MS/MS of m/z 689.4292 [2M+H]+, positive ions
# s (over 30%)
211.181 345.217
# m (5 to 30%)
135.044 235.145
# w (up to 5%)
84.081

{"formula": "C20H28N2O3", "fragments": "345.217 C20H29N2O3+; 235.145 C13H19N2O2+; 211.181 C12H23N2O+", "smiles": "Cc1ccc(O)c(C(=O)N2CCC(NC(=O)C3CCCCC3)CC2)c1", "instrument": "Bruker timsTOF Pro 2", "collision_energy": "40 eV", "ccs": "266.7"}
